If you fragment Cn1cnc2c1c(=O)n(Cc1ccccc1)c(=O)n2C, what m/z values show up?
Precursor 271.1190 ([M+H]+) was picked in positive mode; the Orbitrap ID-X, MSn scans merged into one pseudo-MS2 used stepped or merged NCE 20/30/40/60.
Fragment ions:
42.0338 / 22 | 56.0130 / 6 | 65.0385 / 21 | 91.0539 / 74 | 110.0710 / 14 | 138.0658 / 38 | 193.0718 / 16 | 215.0478 / 21 | 271.1187 / 100
